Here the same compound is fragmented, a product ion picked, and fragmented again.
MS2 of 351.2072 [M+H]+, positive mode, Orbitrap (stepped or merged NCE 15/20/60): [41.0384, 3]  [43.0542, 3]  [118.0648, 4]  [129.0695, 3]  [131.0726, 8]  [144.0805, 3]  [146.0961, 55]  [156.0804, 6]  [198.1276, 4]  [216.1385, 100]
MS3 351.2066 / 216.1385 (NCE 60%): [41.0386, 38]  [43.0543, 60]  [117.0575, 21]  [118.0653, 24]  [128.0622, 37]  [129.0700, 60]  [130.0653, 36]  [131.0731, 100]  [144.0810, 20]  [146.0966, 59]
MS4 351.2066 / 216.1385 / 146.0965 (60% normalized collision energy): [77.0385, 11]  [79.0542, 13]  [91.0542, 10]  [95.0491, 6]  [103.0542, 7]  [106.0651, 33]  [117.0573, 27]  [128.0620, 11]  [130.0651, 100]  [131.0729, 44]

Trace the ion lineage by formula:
C22H27N2O2+, minus C8H9NO gives C14H18NO+, minus C4H6O gives C10H12N+
Elemental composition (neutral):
C22H26N2O2
Resolved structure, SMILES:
CC(=O)N(c1ccccc1)C1CC(C)N(C(=O)C(C)C)c2ccccc21
Common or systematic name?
N-[2-methyl-1-(2-methylpropanoyl)-3,4-dihydro-2H-quinolin-4-yl]-N-phenylacetamide
